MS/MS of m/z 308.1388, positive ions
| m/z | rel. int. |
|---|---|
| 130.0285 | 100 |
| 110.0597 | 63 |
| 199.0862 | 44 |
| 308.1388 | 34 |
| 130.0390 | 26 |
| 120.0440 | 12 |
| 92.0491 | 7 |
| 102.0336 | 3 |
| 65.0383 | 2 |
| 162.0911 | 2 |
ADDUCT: [M+H]+
FORMULA: C18H17N3O2
SMILES: Cc1cccc(OC2CCN(C(=O)c3ccc(C#N)cc3)C2)n1
INSTRUMENT: Orbitrap ID-X
COLLISION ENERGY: stepped or merged NCE 20/30/60
